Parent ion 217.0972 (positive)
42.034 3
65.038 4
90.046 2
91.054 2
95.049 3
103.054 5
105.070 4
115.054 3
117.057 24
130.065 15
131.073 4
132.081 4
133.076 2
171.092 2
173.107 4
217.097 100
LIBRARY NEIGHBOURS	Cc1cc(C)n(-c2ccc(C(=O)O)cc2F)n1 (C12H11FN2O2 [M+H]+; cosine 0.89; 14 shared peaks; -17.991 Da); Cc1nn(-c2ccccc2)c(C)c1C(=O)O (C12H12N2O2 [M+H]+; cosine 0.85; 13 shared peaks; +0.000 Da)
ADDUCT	[M+H]+
NEUTRAL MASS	216.0899
FORMULA	C12H12N2O2
FRAGMENTS	173.107 C11H13N2+
NEUTRAL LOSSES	CO2 (carbon dioxide) to 173.107
SMILES	Cc1cc(C)n(-c2ccc(C(=O)O)cc2)n1
NAME	4-(3,5-dimethyl-1H-pyrazol-1-yl)benzoic acid
INSTRUMENT	Orbitrap ID-X
COLLISION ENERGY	merged NCE 20/45/60
